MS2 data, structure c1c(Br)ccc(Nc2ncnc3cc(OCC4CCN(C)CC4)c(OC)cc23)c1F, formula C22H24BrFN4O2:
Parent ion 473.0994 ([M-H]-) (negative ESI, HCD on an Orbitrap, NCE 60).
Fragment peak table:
78.9186	100
297.9609	98
325.9557	91
269.9662	72
311.9764	64
339.9709	56
326.9637	16
261.0536	14
